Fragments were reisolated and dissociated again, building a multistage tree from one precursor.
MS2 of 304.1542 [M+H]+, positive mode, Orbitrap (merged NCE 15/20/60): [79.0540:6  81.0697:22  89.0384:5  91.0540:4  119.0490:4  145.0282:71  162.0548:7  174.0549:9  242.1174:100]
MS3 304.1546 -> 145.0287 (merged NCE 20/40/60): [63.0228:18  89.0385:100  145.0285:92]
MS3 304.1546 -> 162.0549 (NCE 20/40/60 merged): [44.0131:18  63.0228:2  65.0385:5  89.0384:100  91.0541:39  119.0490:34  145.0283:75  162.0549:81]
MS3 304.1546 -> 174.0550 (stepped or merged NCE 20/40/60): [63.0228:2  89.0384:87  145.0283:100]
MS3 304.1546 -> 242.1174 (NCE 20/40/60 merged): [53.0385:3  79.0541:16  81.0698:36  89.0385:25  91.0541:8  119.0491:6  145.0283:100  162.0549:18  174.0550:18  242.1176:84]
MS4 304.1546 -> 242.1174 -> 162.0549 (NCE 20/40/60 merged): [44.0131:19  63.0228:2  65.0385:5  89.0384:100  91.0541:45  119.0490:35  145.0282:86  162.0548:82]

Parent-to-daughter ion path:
C17H22NO4+ -(C8H17NO2)-> C9H5O2+
C17H22NO4+ -(C8H14O2)-> C9H8NO2+
C17H22NO4+ -(C7H14O2)-> C10H8NO2+
C17H22NO4+ -(C2H6O2)-> C15H16NO2+ -(C6H8)-> C9H8NO2+
{"formula": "C17H21NO4", "smiles": "O=C(NCC1(OCCO)CCCC1)c1cc2ccccc2o1"}
